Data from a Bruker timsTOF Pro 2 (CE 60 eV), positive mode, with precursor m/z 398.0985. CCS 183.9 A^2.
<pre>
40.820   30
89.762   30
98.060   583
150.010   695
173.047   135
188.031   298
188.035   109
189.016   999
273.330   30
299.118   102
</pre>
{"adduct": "[M+NH4]+", "formula": "C14H15F3N2O5S", "fragments": "189.016 C8H4F3O2+, 98.060 C5H8NO+", "smiles": "c1c(S(=O)(=O)NCC2(C)CCC(=O)N2)ccc(C(=O)O)c1C(F)(F)F", "name": "4-{[(2-methyl-5-oxopyrrolidin-2-yl)methyl]sulfamoyl}-2-(trifluoromethyl)benzoic acid"}
